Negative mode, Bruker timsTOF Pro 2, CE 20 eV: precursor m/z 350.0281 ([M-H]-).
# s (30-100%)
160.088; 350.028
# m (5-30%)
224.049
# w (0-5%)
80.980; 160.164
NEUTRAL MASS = 351.0347
PRECURSOR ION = C14H12N3O4S2-
FRAGMENTS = 224.049 C9H10N3O2S-; 160.088 C9H10N3-
FORMULA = C14H13N3O4S2
RDBE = 10
GROUPS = carboxylic acid; aniline nitrogen; nitrile; sulfonamide; benzene ring; thiophene
SMILES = CN(C)c1ccc(C#N)c(NS(=O)(=O)c2cc(C(=O)O)cs2)c1
